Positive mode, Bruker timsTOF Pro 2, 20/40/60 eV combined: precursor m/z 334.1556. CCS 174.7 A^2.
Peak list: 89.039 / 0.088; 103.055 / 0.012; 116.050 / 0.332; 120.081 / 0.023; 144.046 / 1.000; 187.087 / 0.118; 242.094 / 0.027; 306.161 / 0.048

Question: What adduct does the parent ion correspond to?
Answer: [M+H]+
Question: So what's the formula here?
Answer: C20H19N3O2
Question: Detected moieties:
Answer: amide, lactam, nitrile, benzene ring, piperazine
Question: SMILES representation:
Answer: Cc1ccccc1C1C(=O)NCCN1C(=O)c1cccc(CC#N)c1
Question: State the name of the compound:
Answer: 2-{3-[2-(2-methylphenyl)-3-oxopiperazine-1-carbonyl]phenyl}acetonitrile
